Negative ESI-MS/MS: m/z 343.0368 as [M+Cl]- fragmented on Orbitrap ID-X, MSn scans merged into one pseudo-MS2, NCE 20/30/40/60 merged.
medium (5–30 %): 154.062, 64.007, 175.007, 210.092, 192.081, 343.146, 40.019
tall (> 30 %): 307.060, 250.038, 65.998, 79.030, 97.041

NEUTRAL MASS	308.0676
PRECURSOR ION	C13H13Cl2N4O3-
FRAGMENTS	307.060 C13H12ClN4O3-; 97.041 C4H5N2O-; 79.030 C4H3N2-
NEUTRAL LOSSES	ClH (hydrogen chloride) to 307.060
FORMULA	C13H13ClN4O3
RDBE	9
GROUPS	urea, benzene ring, pyrimidine, aryl chloride
SMILES	Cn1c(NC(=O)Nc2cccc(Cl)c2)cc(=O)n(C)c1=O
